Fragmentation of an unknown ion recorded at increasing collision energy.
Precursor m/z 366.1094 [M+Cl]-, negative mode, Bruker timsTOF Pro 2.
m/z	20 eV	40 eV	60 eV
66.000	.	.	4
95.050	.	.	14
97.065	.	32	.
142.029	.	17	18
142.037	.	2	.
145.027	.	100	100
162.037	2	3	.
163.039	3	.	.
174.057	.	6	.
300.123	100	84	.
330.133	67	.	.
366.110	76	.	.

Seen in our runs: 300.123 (C15H17F3NO2-) tops the low-energy scan, 145.027 (C7H4F3-) tops the high-energy scan.
fragments	330.133 C16H19F3NO3-, 300.123 C15H17F3NO2-, 145.027 C7H4F3-, 97.065 C6H9O-, 95.050 C6H7O-
formula	C16H20F3NO3
smiles	O=C(NC(CO)c1ccccc1C(F)(F)F)C1(O)CCCCC1
name	1-hydroxy-N-{2-hydroxy-1-[2-(trifluoromethyl)phenyl]ethyl}cyclohexane-1-carboxamide
